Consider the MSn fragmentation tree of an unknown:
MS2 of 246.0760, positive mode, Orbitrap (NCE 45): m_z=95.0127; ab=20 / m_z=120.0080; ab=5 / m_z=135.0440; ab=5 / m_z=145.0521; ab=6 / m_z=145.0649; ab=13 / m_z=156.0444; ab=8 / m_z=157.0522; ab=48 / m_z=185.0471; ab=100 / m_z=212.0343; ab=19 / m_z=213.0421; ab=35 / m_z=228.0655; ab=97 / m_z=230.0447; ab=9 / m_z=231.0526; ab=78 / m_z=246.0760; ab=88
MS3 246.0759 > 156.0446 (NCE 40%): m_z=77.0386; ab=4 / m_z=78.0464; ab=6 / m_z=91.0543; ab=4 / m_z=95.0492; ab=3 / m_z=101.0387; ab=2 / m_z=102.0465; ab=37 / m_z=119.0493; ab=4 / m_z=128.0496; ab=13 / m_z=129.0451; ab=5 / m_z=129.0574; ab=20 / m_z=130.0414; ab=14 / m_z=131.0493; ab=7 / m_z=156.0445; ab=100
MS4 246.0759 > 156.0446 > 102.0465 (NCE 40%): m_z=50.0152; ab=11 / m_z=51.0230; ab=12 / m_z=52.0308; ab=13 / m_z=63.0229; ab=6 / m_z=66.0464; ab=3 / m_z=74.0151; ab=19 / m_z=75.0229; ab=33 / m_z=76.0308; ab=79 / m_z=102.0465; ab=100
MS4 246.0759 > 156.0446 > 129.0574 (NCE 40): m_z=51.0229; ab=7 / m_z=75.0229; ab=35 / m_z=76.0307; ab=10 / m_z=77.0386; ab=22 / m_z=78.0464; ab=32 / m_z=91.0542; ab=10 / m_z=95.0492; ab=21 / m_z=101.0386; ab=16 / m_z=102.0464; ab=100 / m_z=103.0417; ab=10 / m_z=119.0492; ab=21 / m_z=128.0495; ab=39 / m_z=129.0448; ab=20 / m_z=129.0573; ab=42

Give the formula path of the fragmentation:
C13H12NO4+ -(C3H6O3)-> C10H6NO+
Precursor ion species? [M+H]+. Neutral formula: C13H11NO4. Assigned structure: O(C)c1ccccc1-c1ccc(C(=O)O)c(=O)[nH]1.
